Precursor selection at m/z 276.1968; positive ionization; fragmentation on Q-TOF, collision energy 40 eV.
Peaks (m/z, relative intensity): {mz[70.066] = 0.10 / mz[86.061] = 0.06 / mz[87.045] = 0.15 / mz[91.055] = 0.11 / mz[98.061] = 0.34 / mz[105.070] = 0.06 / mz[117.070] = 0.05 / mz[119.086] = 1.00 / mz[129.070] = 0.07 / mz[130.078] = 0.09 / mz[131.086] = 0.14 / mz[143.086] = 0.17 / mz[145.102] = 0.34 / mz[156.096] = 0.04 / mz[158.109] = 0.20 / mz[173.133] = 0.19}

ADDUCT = [M+H]+
NEUTRAL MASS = 275.1885
PRECURSOR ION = C17H26NO2+
DIAGNOSTIC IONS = 91.055 = benzyl/tropylium
FORMULA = C17H25NO2
SMILES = O=C(O)CCCN1CCCCC1c1cccc(C)c1C
